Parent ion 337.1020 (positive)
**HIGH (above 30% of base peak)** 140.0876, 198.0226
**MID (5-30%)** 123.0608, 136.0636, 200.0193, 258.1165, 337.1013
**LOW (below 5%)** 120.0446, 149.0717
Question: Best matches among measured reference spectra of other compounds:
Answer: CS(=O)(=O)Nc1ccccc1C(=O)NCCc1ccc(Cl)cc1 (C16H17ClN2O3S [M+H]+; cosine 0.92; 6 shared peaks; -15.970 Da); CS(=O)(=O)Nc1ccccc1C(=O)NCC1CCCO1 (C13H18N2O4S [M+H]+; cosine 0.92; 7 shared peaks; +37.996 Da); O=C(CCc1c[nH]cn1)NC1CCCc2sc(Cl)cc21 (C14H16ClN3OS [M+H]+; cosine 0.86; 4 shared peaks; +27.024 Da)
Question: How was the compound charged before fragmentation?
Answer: [M+H]+
Question: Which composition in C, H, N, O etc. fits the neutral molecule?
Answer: C16H17FN2O3S
Question: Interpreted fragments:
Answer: 258.1165 C15H15FN2O+; 198.0226 C8H8NO3S+; 140.0876 C8H11FN+; 136.0636 C7H8N2O+; 123.0608 C8H8F+; 120.0446 C7H6NO+
Question: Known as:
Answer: N-[2-(2-fluorophenyl)ethyl]-2-methanesulfonamidobenzamide
Question: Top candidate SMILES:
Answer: CS(=O)(=O)Nc1ccccc1C(=O)NCCc1ccccc1F
Question: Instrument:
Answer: Bruker timsTOF Pro 2
Question: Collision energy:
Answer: 20 eV
Question: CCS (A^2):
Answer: 171.5
